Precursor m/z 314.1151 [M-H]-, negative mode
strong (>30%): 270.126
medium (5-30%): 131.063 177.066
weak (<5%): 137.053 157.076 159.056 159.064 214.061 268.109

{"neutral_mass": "315.1219", "formula": "C16H17N3O4", "groups": "carboxylic acid, amide, pyridine, piperidine, pyrimidine", "smiles": "Cc1ccn2c(=O)c(C(=O)N3CCCCC3C(=O)O)cnc2c1", "instrument": "Bruker timsTOF Pro 2", "collision_energy": "20/40/60 eV combined", "ccs": "182.2"}
